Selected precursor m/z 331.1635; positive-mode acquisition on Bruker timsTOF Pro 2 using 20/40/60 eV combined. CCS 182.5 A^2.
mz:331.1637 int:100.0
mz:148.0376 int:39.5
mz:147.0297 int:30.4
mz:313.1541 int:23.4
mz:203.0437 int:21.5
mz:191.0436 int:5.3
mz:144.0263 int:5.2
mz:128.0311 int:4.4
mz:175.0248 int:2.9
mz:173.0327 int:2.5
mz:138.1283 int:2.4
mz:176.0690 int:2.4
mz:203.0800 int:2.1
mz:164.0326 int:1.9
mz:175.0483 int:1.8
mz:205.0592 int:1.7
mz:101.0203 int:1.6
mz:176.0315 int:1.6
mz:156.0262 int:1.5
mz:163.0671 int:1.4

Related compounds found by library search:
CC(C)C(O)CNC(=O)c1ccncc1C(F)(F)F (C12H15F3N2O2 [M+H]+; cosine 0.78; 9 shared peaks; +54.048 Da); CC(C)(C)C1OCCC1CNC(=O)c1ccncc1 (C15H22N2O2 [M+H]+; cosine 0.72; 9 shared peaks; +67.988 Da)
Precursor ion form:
[M+H]+
Which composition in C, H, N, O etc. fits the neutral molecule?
C16H21F3N2O2
What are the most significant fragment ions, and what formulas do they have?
313.1541 C16H20F3N2O+, 203.0437 C8H6F3N2O+, 191.0436 C7H6F3N2O+, 148.0376 C6H5F3N+, 147.0297 C6H4F3N+, 128.0311 C6H4F2N+
Output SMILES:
CC(O)(CNC(=O)c1ccncc1C(F)(F)F)C1CCCCC1
